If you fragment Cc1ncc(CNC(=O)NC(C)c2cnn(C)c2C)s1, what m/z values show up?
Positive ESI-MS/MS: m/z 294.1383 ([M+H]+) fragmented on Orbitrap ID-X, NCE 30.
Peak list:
+++ (> 30 %): 123.092 [C7H11N2+]
++ (5–30 %): 97.076 [C5H9N2+] / 155.027 [C6H7N2OS+] / 166.098 [C8H12N3O+]
+ (≤ 5 %): 44.049 [C2H6N+] / 172.054 [C6H10N3OS+] / 294.139 [C13H20N5OS+]
